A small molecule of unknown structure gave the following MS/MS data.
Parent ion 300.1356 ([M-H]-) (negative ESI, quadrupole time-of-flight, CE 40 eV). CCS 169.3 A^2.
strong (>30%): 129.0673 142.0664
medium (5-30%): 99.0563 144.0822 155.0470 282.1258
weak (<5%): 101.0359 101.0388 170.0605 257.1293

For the [M-H]- case the neutral comes to 300.1356 + 1.0073 = 301.1429 Da.
My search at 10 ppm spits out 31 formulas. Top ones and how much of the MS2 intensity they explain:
C16H19N3O3 +0.8 ppm, 97%
C9H25ClN5O2P -1.9 ppm, 96%
C10H20N7O2P +4.2 ppm, 96%
C9H16FN9O2 +5.9 ppm, 93%
C9H24N3O6P +8.6 ppm, 90%
Coverage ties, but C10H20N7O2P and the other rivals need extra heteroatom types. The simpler C16H19N3O3 is right (+0.8 ppm; RDBE 9).
Observed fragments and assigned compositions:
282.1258 C16H16N3O2-, loss of water (H2O)
170.0605 C11H8NO-, loss of C5H10N2O2
155.0470 C6H7N2O3-, loss of C10H11N
144.0822 C10H10N-, loss of C6H8N2O3
142.0664 C10H8N-, loss of C6H10N2O3
129.0673 C5H9N2O2-, loss of C11H9NO
99.0563 C4H7N2O-, loss of C12H11NO2
Note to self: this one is Cc1ccc2c(CC(=O)NC3(C(N)=O)CCOC3)c[nH]c2c1, C16H19N3O3.
